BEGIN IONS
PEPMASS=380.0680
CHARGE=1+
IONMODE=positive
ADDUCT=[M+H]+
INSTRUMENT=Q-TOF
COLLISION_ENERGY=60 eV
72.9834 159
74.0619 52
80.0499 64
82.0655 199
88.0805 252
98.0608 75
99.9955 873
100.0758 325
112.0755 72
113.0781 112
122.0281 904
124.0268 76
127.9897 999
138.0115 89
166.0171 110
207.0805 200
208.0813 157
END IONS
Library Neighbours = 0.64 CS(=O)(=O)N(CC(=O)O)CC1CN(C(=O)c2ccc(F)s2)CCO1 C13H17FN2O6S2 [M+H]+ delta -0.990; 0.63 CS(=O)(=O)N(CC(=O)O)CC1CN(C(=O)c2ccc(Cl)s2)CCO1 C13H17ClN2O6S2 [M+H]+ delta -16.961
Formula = C13H18ClN3O6S
Smiles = O1CCN(C(=O)c2cc(Cl)c[nH]2)CC1CN(CC(=O)O)S(C)(=O)=O
